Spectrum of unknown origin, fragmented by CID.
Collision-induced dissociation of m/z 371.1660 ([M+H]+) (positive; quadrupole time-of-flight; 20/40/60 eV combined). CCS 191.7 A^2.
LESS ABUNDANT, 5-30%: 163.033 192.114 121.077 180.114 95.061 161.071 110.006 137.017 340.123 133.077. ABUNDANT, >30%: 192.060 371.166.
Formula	C18H22N6OS
Smiles	n1c(CC)nc2sccc2c1NCC1CC(=O)N(C)C1c1cnn(C)c1
